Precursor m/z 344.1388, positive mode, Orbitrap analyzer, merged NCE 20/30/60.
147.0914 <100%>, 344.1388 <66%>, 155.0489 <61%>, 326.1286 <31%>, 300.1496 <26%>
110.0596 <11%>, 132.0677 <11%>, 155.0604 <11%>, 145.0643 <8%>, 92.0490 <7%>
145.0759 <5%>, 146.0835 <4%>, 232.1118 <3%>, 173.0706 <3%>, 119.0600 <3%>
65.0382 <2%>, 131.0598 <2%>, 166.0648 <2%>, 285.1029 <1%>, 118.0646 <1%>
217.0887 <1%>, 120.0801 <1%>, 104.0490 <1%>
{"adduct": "[M+H]+", "formula": "C21H17N3O2", "rdbe": "15", "smiles": "Cc1nc2cccc(C)n2c(=O)c1NC(=O)c1ccc2ccccc2c1"}
